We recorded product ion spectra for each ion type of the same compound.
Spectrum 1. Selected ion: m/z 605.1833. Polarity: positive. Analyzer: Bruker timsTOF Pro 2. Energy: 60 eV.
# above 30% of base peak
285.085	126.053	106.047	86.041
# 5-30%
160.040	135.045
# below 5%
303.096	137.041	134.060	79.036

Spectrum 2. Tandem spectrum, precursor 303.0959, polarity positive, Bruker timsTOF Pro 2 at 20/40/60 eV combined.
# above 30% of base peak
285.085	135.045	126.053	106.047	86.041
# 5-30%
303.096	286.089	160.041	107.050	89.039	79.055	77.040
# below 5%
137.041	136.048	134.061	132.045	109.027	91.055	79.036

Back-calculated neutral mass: 302.0880 from 605.1833 as [2M+H]+; 302.0886 from 303.0959 as [M+H]+.
1. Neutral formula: C13H13F3N2O3
2. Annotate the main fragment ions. from the [2M+H]+ precursor, 303.096 C13H14F3N2O3+; 126.053 C4H7F3N+; 106.047 C4H6F2N+; 86.041 C4H5FN+
3. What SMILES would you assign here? O=C(NCc1cccc(C(=O)O)c1)NC1CC1C(F)(F)F
